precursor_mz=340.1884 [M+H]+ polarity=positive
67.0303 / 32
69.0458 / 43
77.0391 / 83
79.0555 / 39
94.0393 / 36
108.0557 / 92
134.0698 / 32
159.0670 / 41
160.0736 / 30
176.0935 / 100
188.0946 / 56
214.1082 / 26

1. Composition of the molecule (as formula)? C17H21N7O
2. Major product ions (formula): 188.0946 C9H10N5+; 176.0935 C8H10N5+; 159.0670 C8H7N4+; 108.0557 C5H6N3+; 79.0555 C6H7+; 77.0391 C6H5+; 69.0458 C3H5N2+; 67.0303 C3H3N2+
3. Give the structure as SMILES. Cc1cc(-n2cccn2)nc(NC2CC(Cn3ccnc3)CC2O)n1
4. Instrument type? Bruker timsTOF Pro 2
5. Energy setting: 60 eV
6. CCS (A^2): 176.9
